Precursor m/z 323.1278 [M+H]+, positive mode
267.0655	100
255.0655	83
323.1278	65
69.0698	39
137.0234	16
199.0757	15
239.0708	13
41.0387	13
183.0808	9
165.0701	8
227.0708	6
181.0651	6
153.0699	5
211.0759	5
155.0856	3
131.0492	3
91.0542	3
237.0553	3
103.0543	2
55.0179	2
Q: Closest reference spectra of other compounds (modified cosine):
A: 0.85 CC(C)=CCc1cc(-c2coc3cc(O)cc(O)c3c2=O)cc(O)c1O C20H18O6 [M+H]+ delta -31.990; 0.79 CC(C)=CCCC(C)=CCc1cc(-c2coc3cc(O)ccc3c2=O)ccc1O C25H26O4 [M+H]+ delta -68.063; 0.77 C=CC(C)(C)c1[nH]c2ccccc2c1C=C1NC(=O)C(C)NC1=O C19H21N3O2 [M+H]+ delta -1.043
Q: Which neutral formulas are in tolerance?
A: C20H18O4 (0.0 ppm), C8H18F4N6OS (+2.0 ppm), C14H27O2PS2 (+4.7 ppm), C8H21F3N6S2 (-5.0 ppm); 31 CHNOPSFCl formulas within 5 ppm
Q: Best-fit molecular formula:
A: C20H18O4
Q: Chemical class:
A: Isoflavonoids / Isoflav-2-enes
Q: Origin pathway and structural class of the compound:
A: Shikimates and Phenylpropanoids / Isoflavonoids / Isoflavones
Q: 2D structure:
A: c1cc(O)cc2occ(-c3ccc(O)c(CC=C(C)C)c3)c(=O)c12
Q: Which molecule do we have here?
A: Neobavaisoflavone
Q: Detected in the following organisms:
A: Cullen corylifolium, Erythrina sigmoidea, Erythrina latissima
Q: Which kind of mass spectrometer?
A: Orbitrap ID-X
Q: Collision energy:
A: NCE 20/30/60 merged
